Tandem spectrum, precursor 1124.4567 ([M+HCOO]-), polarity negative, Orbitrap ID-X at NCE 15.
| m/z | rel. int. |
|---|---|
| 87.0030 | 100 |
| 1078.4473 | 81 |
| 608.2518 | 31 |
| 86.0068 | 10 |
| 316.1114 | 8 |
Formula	C57H70ClN7O10S
Precursor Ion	C58H71ClN7O12S-
Fragments	1078.4473 C57H69ClN7O10S-
Name	MZP-55
Smiles	O=C(C)N1c2ccc(-c3ccc(C(=O)NCCOCCOCCOCCOCC(=O)NC(C(=O)N4CC(O)CC4C(=O)NCc4ccc(-c5scnc5C)cc4)C(C)(C)C)cc3)cc2C(Nc2ccc(Cl)cc2)CC1C
